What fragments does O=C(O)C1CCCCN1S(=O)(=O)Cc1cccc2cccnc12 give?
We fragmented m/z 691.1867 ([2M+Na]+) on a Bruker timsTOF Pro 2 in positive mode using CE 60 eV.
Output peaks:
ProductMz  Abundance
246.0168  61
152.0687  76
142.0651  100
106.0636  11
